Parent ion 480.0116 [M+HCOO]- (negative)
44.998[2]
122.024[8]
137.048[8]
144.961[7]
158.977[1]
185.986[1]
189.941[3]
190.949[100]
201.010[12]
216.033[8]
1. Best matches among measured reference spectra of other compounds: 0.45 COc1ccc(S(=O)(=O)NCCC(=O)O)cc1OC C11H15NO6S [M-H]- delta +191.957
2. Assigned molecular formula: C17H19Cl2NO4S2
3. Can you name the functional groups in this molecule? methoxy, sulfonamide, thioether, benzene ring, aryl chloride
4. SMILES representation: COc1ccc(S(=O)(=O)NCCSCc2ccc(Cl)cc2Cl)cc1OC
5. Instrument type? Orbitrap ID-X
6. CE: NCE 60
